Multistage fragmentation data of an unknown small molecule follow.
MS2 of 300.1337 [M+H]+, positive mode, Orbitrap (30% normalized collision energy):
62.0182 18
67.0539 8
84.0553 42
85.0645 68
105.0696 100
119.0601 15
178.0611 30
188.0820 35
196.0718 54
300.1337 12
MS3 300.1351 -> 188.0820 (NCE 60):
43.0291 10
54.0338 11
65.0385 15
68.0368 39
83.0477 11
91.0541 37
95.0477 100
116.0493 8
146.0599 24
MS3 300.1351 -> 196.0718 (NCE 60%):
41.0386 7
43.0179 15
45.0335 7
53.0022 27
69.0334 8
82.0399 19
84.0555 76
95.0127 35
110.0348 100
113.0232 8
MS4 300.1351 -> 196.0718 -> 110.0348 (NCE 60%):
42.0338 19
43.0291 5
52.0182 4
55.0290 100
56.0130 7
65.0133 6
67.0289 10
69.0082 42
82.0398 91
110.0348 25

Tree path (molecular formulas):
C16H18N3O3+ -(C6H8O2)-> C10H10N3O+
C16H18N3O3+ -(C8H8)-> C8H10N3O3+ -(C4H6O2)-> C4H4N3O+
Formula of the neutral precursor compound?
C16H17N3O3
Structural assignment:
C1CC1(C(=O)O)C(=O)Nc1ccn(C(C)c2ccccc2)n1
